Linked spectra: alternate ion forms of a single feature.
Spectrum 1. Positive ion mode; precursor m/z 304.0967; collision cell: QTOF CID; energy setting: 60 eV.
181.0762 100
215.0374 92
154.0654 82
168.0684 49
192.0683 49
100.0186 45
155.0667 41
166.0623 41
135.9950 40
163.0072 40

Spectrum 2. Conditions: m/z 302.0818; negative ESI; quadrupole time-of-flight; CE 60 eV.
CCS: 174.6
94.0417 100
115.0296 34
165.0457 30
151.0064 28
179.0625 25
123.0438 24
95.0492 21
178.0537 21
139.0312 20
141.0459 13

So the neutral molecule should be 303.0894 from 304.0967 as [M+H]+, 303.0891 from 302.0818 as [M-H]-.
1. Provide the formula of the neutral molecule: C14H14ClN5O
2. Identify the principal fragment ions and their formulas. from the [M+H]+ precursor, 215.0374 C12H8ClN2+, 181.0762 C12H9N2+, 168.0684 C11H8N2+, 135.9950 C7H3ClN+, 100.0186 C7H2N+
3. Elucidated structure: c1(N2CC(OC)C(c3c[nH]nn3)C2)cc(Cl)ccc1C#N
4. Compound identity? 4-chloro-2-[(3S,4S)-3-methoxy-4-(1H-1,2,3-triazol-4-yl)pyrrolidin-1-yl]benzonitrile
